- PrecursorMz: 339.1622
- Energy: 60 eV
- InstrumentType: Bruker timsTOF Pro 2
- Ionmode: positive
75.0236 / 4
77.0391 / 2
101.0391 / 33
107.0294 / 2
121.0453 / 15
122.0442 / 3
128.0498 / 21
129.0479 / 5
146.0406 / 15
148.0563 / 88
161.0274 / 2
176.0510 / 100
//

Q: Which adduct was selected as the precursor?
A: [M+H]+
Q: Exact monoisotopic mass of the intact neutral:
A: 338.1543
Q: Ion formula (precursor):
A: C19H20FN4O+
Q: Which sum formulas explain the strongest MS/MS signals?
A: 176.0510 C10H7FNO+; 148.0563 C9H7FN+; 146.0406 C9H5FN+; 128.0498 C9H6N+
Q: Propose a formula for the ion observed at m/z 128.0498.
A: C9H6N+
Q: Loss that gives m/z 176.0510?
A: C9H13N3
Q: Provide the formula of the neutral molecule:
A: C19H19FN4O
Q: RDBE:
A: 12
Q: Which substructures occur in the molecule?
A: amide, benzene ring, indole, piperidine, pyrimidine, aryl fluoride
Q: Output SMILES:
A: Cn1cc(C(=O)N2CCC(c3ccncn3)CC2)c2cc(F)ccc21
